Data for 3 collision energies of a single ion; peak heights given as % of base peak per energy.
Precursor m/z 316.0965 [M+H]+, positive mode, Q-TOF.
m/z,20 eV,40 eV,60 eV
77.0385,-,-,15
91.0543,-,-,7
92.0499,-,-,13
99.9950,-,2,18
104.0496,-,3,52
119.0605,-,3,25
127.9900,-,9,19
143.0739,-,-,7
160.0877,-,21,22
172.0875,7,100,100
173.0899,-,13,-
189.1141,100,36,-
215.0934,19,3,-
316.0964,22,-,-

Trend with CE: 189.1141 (C10H13N4+) dominant early, 172.0875 (C10H10N3+) dominant late.
fragments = 215.0934 C11H11N4O+; 189.1141 C10H13N4+; 172.0875 C10H10N3+; 160.0877 C9H10N3+; 127.9900 C5H3ClNO+; 119.0605 C7H7N2+; 99.9950 C4H3ClN+; 77.0385 C6H5+
formula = C15H14ClN5O
smiles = O=C(NCCc1nc(-c2ccccc2)n[nH]1)c1cc(Cl)c[nH]1
